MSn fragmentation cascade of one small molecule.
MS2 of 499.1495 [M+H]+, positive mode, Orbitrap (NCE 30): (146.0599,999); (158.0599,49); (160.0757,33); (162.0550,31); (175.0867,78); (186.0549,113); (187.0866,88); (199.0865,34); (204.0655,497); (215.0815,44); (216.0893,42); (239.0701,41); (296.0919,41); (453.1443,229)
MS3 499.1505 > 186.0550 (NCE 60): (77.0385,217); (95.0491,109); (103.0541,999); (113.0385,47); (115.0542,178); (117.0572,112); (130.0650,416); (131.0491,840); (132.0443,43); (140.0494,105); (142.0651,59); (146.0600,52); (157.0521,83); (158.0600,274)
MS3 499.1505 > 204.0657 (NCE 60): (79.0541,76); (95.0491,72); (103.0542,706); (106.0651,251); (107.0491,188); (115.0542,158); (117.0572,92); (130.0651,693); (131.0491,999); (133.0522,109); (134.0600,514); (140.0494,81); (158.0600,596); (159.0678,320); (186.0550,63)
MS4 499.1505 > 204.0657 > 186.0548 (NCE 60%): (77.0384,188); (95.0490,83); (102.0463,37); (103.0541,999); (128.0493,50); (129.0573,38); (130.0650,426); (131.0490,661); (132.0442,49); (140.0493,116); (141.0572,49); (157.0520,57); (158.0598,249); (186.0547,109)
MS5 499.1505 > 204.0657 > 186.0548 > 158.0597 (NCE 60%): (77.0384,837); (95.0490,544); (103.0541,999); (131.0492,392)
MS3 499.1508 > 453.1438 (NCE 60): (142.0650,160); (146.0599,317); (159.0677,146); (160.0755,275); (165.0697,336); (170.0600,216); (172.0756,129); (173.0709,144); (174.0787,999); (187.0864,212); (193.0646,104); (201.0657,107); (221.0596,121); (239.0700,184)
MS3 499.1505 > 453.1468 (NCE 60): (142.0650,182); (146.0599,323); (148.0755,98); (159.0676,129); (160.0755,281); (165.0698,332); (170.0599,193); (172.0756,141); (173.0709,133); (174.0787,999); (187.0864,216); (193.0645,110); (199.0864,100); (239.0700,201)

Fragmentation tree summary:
C28H23N2O7+ -(C17H15NO5)-> C11H8NO2+
C28H23N2O7+ -(C17H13NO4)-> C11H10NO3+ -(H2O)-> C11H8NO2+ -(CO)-> C10H8NO+
C28H23N2O7+ -(CH2O2)-> C27H21N2O5+
C28H23N2O7+ -(CH2O2)-> C27H21N2O5+
Formula	C28H22N2O7
Smiles	O=C(COc1ccc2c(-c3ccccc3)cc(=O)oc2c1)NC(Cc1c[nH]c2ccc(O)cc12)C(=O)O
Name	EiM07-29406
